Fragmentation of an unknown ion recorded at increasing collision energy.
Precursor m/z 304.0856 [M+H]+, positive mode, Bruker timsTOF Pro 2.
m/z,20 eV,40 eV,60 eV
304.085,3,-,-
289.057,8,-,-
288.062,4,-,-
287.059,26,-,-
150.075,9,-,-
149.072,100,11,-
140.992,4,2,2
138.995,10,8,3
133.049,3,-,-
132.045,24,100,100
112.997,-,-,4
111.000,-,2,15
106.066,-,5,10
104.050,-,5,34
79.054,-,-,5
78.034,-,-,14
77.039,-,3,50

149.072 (C8H9N2O+) rules the low-energy spectrum, and 132.045 (C8H6NO+) rules the high-energy one.
Q: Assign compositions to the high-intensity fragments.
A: 287.059 C15H12ClN2O2+; 149.072 C8H9N2O+; 132.045 C8H6NO+; 111.000 C6H4Cl+; 106.066 C7H8N+; 104.050 C7H6N+; 77.039 C6H5+
Q: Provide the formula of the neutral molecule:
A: C15H14ClN3O2
Q: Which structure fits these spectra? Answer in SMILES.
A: NC(=O)Nc1cccc(CNC(=O)c2ccc(Cl)cc2)c1
